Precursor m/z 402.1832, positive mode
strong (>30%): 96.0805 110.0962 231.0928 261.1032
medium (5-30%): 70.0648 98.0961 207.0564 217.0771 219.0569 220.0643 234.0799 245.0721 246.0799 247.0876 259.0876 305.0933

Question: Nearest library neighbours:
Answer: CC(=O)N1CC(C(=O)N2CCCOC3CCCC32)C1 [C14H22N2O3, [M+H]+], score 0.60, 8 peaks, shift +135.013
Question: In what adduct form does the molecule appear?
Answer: [M+H]+
Question: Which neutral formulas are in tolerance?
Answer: C21H24FN3O4 (+2.1 ppm), C11H25F2N9O3S (-2.5 ppm), C11H22F3N9O4 (+3.1 ppm); 49 CHNOPSFCl formulas within 5 ppm
Question: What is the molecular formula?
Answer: C21H24FN3O4
Question: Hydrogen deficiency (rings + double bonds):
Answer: 11
Question: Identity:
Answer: Moxifloxacin
Question: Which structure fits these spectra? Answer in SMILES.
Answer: COc1c(N2CC3CCCNC3C2)c(F)cc2c(=O)c(C(=O)O)cn(C3CC3)c12
Question: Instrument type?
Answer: Orbitrap ID-X
Question: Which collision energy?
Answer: 45% (normalized)
